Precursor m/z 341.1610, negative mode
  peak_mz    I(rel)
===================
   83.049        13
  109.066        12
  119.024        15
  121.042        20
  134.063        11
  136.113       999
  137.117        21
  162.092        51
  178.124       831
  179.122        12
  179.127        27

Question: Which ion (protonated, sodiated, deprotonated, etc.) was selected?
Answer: [M-H]-
Question: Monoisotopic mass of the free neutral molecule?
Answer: 342.1692
Question: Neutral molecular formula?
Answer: C18H22N4O3
Question: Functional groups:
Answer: amide, urea, pyridine, piperidine, furan
Question: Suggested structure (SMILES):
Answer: Cc1ccc(C2CC(C)CCN2C(=O)Nc2ccc(C(N)=O)nc2)o1
Question: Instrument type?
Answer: Bruker timsTOF Pro 2
Question: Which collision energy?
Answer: 40 eV
Question: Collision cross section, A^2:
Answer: 192.0
